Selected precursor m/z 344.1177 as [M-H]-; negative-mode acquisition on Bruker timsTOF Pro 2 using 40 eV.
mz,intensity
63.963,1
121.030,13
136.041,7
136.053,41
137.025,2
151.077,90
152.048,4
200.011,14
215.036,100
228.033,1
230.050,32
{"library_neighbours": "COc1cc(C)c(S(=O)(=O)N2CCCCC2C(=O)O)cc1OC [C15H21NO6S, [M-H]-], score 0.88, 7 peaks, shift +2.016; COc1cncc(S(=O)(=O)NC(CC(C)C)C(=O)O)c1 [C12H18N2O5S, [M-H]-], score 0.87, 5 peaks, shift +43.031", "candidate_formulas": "C15H23NO6S (+1.1 ppm), C17H25Cl2NO2 (-3.6 ppm), C12H21F2NO8 (+4.2 ppm), C16H16F5N3 (-4.2 ppm), C16H19ClF3N3 (+8.7 ppm); 64 CHNOPSFCl formulas within 10 ppm", "formula": "C15H23NO6S", "rdbe": "5", "smiles": "C(NS(=O)(=O)c1cc(OC)c(OC)cc1C)(C(=O)O)C(C)(C)C"}
